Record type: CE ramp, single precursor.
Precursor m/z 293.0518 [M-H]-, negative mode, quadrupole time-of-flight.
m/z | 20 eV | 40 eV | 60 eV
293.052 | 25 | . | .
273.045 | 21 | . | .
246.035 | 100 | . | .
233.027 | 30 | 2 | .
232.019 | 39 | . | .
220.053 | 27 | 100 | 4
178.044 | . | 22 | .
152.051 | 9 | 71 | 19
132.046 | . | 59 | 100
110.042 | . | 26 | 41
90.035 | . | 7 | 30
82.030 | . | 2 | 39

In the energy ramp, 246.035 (C11H8N3O2S-) starts as the base peak and 132.046 (C8H6NO-) ends as it.
Determine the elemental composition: C12H11FN4O2S
Deduced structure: O=C(C)Nc1ccc(F)c(C(=O)Nc2nnc(C)s2)c1
Putative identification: 5-acetamido-2-fluoro-N-(5-methyl-1,3,4-thiadiazol-2-yl)benzamide
